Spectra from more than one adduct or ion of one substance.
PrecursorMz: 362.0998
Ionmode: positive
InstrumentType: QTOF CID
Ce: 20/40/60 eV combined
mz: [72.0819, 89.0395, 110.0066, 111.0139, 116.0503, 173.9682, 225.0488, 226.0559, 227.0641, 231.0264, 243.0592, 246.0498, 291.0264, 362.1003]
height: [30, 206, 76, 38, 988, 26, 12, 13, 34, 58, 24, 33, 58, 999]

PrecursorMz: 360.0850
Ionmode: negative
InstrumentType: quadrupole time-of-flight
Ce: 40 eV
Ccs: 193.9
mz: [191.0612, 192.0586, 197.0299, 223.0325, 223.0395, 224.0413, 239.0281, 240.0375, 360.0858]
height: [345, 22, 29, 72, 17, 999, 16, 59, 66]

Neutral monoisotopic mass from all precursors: 361.0925 from 362.0998 as [M+H]+, 361.0923 from 360.0850 as [M-H]-.
Which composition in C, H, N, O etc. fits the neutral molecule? C17H19N3O2S2
Propose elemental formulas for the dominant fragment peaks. from the [M-H]- precursor, 224.0413 C13H8N2S-, 223.0325 C13H7N2S-
Please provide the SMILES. CCN(CC)S(=O)(=O)c1ccc(SCc2cccc(C#N)c2)nc1
